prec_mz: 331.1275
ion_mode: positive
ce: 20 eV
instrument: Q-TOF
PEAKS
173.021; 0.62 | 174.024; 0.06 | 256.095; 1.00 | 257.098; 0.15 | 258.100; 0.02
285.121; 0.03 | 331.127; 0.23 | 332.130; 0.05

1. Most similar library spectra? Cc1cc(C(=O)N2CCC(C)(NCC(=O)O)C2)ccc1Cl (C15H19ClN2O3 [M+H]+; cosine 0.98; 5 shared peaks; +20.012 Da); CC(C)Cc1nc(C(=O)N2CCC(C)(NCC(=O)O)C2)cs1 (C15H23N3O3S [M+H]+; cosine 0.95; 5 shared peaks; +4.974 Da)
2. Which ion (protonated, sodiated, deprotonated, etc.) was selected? [M+H]+
3. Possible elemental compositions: C9H22N4O7S (-2.1 ppm), C15H17F3N2O3 (+3.3 ppm), C10H16ClFN10 (-9.0 ppm), C12H19ClF4N4 (-9.7 ppm); 66 CHNOPSFCl formulas within 10 ppm
4. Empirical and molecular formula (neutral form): C15H17F3N2O3
5. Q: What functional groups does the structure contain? carboxylic acid, amide, secondary amine, benzene ring, pyrrolidine, trifluoromethyl
6. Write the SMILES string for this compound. CC1(NCC(=O)O)CCN(C(=O)c2cccc(C(F)(F)F)c2)C1
